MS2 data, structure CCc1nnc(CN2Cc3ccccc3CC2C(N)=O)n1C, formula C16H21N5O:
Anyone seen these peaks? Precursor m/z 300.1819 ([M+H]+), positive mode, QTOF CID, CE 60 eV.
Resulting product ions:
≤ 5 %: 70.066 / 91.055 [C7H7+] / 103.055 [C8H7+] / 124.087 [C6H10N3+]
5–30 %: 105.070 [C8H9+] / 112.087 [C5H10N3+] / 115.055 [C9H7+] / 144.081 [C10H10N+]
> 30 %: 130.066 [C9H8N+] / 132.081 [C9H10N+]
